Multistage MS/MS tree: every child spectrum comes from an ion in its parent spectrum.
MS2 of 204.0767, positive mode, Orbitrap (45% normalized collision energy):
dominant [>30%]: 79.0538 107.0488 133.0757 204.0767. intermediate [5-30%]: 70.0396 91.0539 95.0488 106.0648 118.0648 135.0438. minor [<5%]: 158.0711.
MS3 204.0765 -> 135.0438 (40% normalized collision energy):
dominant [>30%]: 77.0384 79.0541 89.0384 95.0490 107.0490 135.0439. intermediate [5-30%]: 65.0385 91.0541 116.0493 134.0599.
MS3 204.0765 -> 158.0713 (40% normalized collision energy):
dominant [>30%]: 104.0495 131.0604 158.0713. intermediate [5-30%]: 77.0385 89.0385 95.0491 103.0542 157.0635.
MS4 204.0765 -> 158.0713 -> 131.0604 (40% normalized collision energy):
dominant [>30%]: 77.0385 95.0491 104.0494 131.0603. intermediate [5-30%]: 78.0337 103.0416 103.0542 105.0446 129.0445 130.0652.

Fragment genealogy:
C10H10N3O2+ -(C2H3N3)-> C8H7O2+
C10H10N3O2+ -(CH2O2)-> C9H8N3+ -(CHN)-> C8H7N2+
- How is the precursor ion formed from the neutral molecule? [M+H]+
- Identify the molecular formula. C10H9N3O2
- 2D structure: Cc1cc(C(=O)O)ccc1-n1cncn1
